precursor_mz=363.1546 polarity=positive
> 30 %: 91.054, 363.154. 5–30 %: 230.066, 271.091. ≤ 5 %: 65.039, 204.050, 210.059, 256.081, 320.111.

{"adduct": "[M+H]+", "neutral_mass": "362.1467", "candidate_formulas": "C17H17F3N6 (+1.8 ppm), C16H21F3N2O4 (+5.5 ppm), C17H27ClO6 (-6.3 ppm), C15H27Cl2F3N2 (-8.3 ppm), C15H19FN8S (+9.9 ppm); 93 CHNOPSFCl formulas within 10 ppm", "formula": "C17H17F3N6", "neutral_losses": "C7H8 (toluene) to 271.091", "diagnostic_ions": "91.054 = benzyl/tropylium", "groups": "tertiary amine, benzene ring, piperazine, imidazole, pyrimidine, trifluoromethyl", "smiles": "n1c(C(F)(F)F)nc2[nH]cnc2c1N1CCN(Cc2ccccc2)CC1", "instrument": "Bruker timsTOF Pro 2", "collision_energy": "20/40/60 eV combined", "ccs": "187.0"}
